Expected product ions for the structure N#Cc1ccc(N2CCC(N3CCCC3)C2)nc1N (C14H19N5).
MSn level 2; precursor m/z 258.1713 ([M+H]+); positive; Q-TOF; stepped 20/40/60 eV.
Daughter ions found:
187.099 100 C10H11N4+
258.172 77 C14H20N5+
118.040 53 C6H4N3+
147.067 30 C7H7N4+
161.083 27 C8H9N4+
230.141 25 C12H16N5+
91.029 24 C5H3N2+
171.068 13 C9H7N4+
159.067 11 C8H7N4+
172.074 10 C9H8N4+
84.081 10 C5H10N+
185.083 7 C10H9N4+
96.081 6 C6H10N+
170.072 6 C10H8N3+
158.061 6 C8H6N4+
143.060 4 C9H7N2+
146.072 3 C8H8N3+
124.112 3 C8H14N+
120.055 3 C6H6N3+
132.056 3 C7H6N3+
Collision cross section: 160.1
